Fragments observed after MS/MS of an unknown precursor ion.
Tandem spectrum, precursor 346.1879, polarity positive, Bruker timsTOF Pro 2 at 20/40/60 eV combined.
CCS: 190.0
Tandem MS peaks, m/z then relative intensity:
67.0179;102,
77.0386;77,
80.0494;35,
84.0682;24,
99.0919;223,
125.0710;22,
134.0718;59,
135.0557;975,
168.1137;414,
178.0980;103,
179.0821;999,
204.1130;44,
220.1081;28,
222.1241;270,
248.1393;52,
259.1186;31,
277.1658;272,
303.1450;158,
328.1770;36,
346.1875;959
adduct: [M+H]+
precursor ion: C17H24N5O3+
formula: C17H23N5O3
smiles: c12c(C(=O)N3CCN(Cc4ccon4)CC3)n[nH]c1C(C)OC(C)C2
